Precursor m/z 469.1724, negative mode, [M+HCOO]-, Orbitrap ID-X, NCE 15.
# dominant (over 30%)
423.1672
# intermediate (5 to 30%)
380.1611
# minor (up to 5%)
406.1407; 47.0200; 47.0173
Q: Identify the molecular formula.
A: C22H24N4O5
Q: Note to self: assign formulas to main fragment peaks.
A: 423.1672 C22H23N4O5-; 406.1407 C22H20N3O5-; 380.1611 C21H22N3O4-
Q: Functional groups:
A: amide; lactam; imide; methoxy; urea; benzene ring
Q: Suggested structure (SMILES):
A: COc1ccc(C2C(C(=O)Nc3cccc(C(=O)NC(N)=O)c3)CCC(=O)N2C)cc1
